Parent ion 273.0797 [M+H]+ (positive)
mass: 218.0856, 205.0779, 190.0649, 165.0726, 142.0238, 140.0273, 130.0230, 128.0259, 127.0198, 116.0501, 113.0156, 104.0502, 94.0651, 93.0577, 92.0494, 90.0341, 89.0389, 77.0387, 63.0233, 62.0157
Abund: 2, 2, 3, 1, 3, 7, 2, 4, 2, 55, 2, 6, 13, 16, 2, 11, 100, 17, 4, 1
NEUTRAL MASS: 272.0716
CANDIDATE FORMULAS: C10H10F2N4O3 (+1.2 ppm), C15H13ClN2O (+2.9 ppm), C14H18Cl2O (-3.8 ppm), C8H7F3N8 (-7.9 ppm); 32 CHNOPSFCl formulas within 10 ppm
FORMULA: C15H13ClN2O
DIAGNOSTIC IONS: 77.0387 = phenyl
SMILES: N#Cc1cccc(CNc2cc(CO)ccc2Cl)c1
INSTRUMENT: Bruker timsTOF Pro 2
COLLISION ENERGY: 60 eV
CCS: 164.4
